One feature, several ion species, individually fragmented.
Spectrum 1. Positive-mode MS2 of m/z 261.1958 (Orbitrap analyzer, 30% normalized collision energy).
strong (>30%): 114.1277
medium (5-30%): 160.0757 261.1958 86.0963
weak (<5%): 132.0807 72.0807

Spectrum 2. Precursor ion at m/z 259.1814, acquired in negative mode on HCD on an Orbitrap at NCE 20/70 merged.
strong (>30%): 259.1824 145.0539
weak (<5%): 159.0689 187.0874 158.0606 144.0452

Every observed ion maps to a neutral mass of 260.1885 from 261.1958 as [M+H]+; 260.1887 from 259.1814 as [M-H]-.
Molecular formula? C16H24N2O
Label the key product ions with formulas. from the [M+H]+ precursor, 160.0757 C10H10NO+; 114.1277 C7H16N+; 86.0963 C5H12N+
Chemical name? ropinirole
What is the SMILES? CCCN(CCC)CCc1cccc2c1CC(=O)N2
